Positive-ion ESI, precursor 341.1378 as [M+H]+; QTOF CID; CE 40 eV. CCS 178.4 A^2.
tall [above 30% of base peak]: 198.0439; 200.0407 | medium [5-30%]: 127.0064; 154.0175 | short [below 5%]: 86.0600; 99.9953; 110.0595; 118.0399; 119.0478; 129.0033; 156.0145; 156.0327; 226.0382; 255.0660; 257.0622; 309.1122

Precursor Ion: C15H22ClN4O3+
Formula: C15H21ClN4O3
Rdbe: 7
Name: 4-[5-chloro-4-(4-methoxypiperidine-1-carbonyl)pyrimidin-2-yl]morpholine
Smiles: COC1CCN(C(=O)c2nc(N3CCOCC3)ncc2Cl)CC1
